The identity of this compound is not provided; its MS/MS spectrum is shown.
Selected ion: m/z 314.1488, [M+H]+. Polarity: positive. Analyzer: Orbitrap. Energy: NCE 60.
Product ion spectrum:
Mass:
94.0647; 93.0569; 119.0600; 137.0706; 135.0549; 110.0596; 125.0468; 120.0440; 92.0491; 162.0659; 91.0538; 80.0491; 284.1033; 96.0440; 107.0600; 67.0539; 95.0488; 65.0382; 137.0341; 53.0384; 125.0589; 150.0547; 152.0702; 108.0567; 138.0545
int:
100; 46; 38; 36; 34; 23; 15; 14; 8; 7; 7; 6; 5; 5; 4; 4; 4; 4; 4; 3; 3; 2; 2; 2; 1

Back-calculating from [M+H]+, 314.1488 - 1.0073 yields a neutral mass of 313.1415 Da.
17 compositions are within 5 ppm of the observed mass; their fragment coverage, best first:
C10H16FN9O2 +1.4 ppm, 99%
C11H20N7O2P -0.3 ppm, 98%
C17H19N3O3 -3.6 ppm, 98%
C12H20ClN7O -0.8 ppm, 92%
Parsimony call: C17H19N3O3 (-3.6 ppm, RDBE 10) beats C10H16FN9O2, which covers the fragments equally but needs more heteroatom kinds.
Peak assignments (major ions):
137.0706 C7H9N2O+, loss of C10H11NO2
135.0549 C7H7N2O+, loss of C10H13NO2
119.0600 C7H7N2+, loss of C10H13NO3
94.0647 C6H8N+, loss of C11H12N2O3
93.0569 C6H7N+, loss of C11H13N2O3
Substructures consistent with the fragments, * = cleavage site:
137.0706 *NC(=O)c1ccc(C)nc1
135.0549 *NC(=O)c1ccc(C)nc1
94.0647 *c1ccc(C)nc1
93.0569 *c1ccc(C)nc1
Note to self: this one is CCOc1ccc(C=NNC(=O)c2ccc(C)nc2)cc1OC, C17H19N3O3.
